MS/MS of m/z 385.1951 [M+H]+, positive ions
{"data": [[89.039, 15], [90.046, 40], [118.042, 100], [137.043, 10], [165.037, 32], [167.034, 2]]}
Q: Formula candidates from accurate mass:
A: C22H28N2O2S (+1.8 ppm), C27H25FO (-2.9 ppm), C17H26ClFN6O (+9.8 ppm); 81 CHNOPSFCl formulas within 10 ppm
Q: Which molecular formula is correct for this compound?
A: C22H28N2O2S
Q: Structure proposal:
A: COc1ccc(C(CNC(=O)c2ccc(CSC)cc2)N2CCCC2)cc1
Q: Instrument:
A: Bruker timsTOF Pro 2
Q: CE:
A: 60 eV
Q: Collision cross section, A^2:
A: 203.0
